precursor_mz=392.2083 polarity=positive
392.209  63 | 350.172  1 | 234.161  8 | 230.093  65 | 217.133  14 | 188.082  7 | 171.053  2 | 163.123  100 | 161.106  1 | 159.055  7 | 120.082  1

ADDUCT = [M+H]+
FORMULA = C22H25N5O2
SMILES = c12cc(CC(=O)NCCC(=O)N3CCN(c4ccccc4)CC3)ccc1cn[nH]2
INSTRUMENT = Bruker timsTOF Pro 2
COLLISION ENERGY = 20 eV
CCS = 195.9
